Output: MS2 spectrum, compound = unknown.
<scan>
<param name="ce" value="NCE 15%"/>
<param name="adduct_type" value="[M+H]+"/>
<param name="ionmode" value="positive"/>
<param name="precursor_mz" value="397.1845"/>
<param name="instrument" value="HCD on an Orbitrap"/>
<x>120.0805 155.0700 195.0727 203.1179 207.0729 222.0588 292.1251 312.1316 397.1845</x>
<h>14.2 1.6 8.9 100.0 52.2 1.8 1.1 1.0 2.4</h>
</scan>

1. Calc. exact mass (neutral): 396.1762
2. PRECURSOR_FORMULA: C22H23F2N4O+
3. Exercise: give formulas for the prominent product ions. 207.0729 C11H9F2N2+, 203.1179 C12H15N2O+, 195.0727 C10H9F2N2+, 120.0805 C8H10N+
4. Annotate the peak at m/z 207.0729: C11H9F2N2+
5. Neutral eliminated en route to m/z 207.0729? C11H14N2O
6. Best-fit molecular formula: C22H22F2N4O
7. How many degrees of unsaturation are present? 13
8. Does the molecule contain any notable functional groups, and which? lactam; aniline nitrogen; benzene ring; pyrazole; aryl fluoride
9. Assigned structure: Cn1cc(CNc2cccc(CN3CCCC3=O)c2)c(-c2cc(F)ccc2F)n1
10. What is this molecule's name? 1-{[3-({[3-(2,5-difluorophenyl)-1-methyl-1H-pyrazol-4-yl]methyl}amino)phenyl]methyl}pyrrolidin-2-one
